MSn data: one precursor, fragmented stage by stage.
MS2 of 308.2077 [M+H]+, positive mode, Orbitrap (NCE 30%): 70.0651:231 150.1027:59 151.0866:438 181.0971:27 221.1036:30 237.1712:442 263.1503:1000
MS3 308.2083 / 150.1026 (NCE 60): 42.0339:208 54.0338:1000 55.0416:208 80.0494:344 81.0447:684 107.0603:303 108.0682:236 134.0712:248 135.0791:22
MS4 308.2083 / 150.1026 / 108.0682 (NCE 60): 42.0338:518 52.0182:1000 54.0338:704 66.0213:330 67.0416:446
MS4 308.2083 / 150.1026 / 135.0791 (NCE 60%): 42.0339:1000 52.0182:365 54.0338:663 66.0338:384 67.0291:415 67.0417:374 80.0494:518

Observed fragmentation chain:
C15H26N5O2+, minus C7H14N2O2 gives C8H12N3+, minus C2H4N gives C6H8N2+
C15H26N5O2+, minus C7H14N2O2 gives C8H12N3+, minus CH3 gives C7H9N3+
Formula: C15H25N5O2
Smiles: CCNC(=O)N1CCC(NC(=O)c2cc(C(C)C)nn2C)C1
